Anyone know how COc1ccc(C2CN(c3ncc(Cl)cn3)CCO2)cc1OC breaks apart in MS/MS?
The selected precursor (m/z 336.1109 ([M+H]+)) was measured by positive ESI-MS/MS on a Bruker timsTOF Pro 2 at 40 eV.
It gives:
MAJOR: 156.032 | MODERATE: 302.070	276.054	248.059	184.028	165.091	154.017	150.068	142.017	130.018	129.022	114.011 | MINOR: 291.077	272.059	245.036	198.043	170.048	158.073	148.052	115.006
Ion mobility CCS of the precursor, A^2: 173.7
